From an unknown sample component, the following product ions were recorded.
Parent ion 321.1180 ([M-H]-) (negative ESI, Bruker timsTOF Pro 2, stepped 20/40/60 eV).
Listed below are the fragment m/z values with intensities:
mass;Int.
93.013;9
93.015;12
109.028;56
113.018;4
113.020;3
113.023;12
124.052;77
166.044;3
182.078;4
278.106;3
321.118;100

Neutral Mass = 322.1241
Precursor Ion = C15H15F2N4O2-
Fragments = 182.078 C10H10F2N-; 124.052 C5H6N3O-; 93.013 C6H2F-
Formula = C15H16F2N4O2
Rdbe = 9
Groups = methoxy, urea, benzene ring, pyrimidine, aryl fluoride
Smiles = COc1cc(NC(=O)N(C)C(C)c2ccc(F)c(F)c2)ncn1
